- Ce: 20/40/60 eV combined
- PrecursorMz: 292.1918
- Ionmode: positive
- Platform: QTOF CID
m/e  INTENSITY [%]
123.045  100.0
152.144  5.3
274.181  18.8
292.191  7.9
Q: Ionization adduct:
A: [M+H]+
Q: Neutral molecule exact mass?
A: 291.1834
Q: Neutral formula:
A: C17H25NO3
Q: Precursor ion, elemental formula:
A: C17H26NO3+
Q: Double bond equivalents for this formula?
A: 6
Q: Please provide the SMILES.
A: Cc1coc(C)c1C(=O)N1CCCC1C1CCCCC1O
